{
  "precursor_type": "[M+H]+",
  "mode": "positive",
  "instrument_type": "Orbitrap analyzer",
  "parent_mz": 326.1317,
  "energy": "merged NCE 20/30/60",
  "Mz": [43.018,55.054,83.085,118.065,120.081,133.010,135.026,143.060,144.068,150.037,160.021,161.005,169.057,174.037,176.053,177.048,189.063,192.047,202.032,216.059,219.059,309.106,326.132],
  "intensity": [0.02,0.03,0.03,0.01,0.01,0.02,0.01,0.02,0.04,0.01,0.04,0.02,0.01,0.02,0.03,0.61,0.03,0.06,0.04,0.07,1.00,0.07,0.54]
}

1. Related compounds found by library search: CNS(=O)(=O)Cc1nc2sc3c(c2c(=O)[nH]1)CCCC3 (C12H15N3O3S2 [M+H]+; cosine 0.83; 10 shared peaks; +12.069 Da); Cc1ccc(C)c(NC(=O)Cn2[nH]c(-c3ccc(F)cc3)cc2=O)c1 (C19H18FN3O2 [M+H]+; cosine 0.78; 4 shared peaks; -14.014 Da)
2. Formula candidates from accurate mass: C18H19N3OS (-1.4 ppm), C13H22F2NO4P (-3.2 ppm), C12H21ClF5NO (+3.8 ppm), C19H20NO2P (+3.9 ppm), C11H21F5NO2P (+4.4 ppm); 22 CHNOPSFCl formulas within 5 ppm
3. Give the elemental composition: C18H19N3OS
4. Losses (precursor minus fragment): H3N (ammonia) to 309.106
5. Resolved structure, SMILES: Cc1ccc(NCc2nc3sc4c(c3c(=O)[nH]2)CCCC4)cc1
